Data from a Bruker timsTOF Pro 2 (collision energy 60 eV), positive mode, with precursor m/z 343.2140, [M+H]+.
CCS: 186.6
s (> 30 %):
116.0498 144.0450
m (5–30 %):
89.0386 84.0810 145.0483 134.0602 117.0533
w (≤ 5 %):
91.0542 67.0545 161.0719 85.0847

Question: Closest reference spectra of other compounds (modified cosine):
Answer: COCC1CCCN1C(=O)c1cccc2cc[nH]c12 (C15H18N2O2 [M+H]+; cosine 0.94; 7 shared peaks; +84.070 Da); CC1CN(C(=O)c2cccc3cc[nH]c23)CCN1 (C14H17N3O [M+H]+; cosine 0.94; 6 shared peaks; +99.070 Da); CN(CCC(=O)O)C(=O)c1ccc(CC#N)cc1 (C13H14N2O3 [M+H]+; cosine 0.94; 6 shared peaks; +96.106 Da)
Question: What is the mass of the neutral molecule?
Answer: 342.2056
Question: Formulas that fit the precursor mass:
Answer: C11H28ClFN8O (+2.5 ppm), C19H26N4O2 (+3.4 ppm), C11H31ClN8S (-4.0 ppm), C9H24F2N10O2 (+4.5 ppm); 32 CHNOPSFCl formulas within 10 ppm
Question: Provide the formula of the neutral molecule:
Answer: C19H26N4O2
Question: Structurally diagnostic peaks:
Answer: 91.0542 = benzyl/tropylium; 84.0810 = tetrahydropyridinium (piperidine type)
Question: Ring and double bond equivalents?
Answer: 9
Question: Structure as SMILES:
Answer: CC(C)(C)NC(=O)N1CCC(NC(=O)c2cccc(CC#N)c2)CC1
